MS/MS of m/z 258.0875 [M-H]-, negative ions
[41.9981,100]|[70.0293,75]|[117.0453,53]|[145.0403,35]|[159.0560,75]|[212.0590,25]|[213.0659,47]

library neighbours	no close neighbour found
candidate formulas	C8H14ClN7O (-0.2 ppm), C9H17F3NO2P (-0.5 ppm), C13H16ClF2N (+3.3 ppm), C13H13N3O3 (-3.5 ppm); 10 CHNOPSFCl formulas within 5 ppm
formula	C13H13N3O3
fragments	213.0659 C12H9N2O2-, 159.0560 C9H7N2O-, 117.0453 C7H5N2-, 70.0293 C3H4NO-, 41.9981 CNO-
neutral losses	CH3NO (formamide (or NH3 + CO)) to 213.0659
diagnostic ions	41.9981 = cyanate
class	Isoindoles and derivatives / Isoindolines
groups	lactam, imide, aniline nitrogen, benzene ring
smiles	c12c(N)cccc1C(=O)N(C1CCC(=O)NC1=O)C2
name	Lenalidomide
instrument	Orbitrap ID-X
collision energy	NCE 60
